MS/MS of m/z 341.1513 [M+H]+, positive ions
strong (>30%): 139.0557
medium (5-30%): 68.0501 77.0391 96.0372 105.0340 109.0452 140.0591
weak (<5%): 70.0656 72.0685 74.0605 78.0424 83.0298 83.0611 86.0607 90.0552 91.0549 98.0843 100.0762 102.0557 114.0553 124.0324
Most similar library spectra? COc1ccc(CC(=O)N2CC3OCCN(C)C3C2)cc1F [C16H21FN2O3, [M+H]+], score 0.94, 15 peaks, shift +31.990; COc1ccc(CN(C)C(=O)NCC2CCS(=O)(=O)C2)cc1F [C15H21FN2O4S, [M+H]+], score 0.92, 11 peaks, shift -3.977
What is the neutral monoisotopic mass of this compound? 340.1435
Candidate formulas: C16H21FN2O5 (+1.7 ppm), C17H17FN6O (-2.2 ppm), C15H26ClFO5 (-3.7 ppm), C14H29O5PS (-9.7 ppm); 61 CHNOPSFCl formulas within 10 ppm
Provide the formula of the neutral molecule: C16H21FN2O5
For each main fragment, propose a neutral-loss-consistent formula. 139.0557 C8H8FO+, 124.0324 C7H5FO+, 109.0452 C7H6F+, 105.0340 C7H5O+, 96.0372 C6H5F+, 86.0607 C4H8NO+, 77.0391 C6H5+, 68.0501 C4H6N+
What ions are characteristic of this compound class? 109.0452 = fluorobenzyl; 77.0391 = phenyl
What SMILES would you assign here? COc1ccc(CC(=O)N2CC(O)C(N(C)CC(=O)O)C2)cc1F
What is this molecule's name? 2-{[(4R)-1-[2-(3-fluoro-4-methoxyphenyl)acetyl]-4-hydroxypyrrolidin-3-yl](methyl)amino}acetic acid
MS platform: Bruker timsTOF Pro 2
Energy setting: 60 eV
CCS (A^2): 177.6
